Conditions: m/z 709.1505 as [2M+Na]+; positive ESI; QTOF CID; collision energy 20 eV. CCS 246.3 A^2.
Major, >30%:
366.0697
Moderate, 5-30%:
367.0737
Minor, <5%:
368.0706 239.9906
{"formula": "C14H15F2N3O3S"}
